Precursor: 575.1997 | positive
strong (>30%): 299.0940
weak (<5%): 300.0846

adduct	[2M+Na]+
formula	C13H16N4OS
precursor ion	C26H32N8NaO2S2+
instrument	Bruker timsTOF Pro 2
collision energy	20/40/60 eV combined
